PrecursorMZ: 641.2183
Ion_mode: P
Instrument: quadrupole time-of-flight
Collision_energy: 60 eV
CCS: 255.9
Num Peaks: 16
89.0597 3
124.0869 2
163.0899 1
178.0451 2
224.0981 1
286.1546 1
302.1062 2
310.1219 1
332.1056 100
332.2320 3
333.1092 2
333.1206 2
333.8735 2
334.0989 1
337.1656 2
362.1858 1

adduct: [2M+Na]+
neutral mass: 309.1147
formula: C14H19N3O3S
name: N-(5-tert-butyl-1,2,4-oxadiazol-3-yl)-4-ethylbenzene-1-sulfonamide
smiles: c1(C(C)(C)C)nc(NS(=O)(=O)c2ccc(CC)cc2)no1
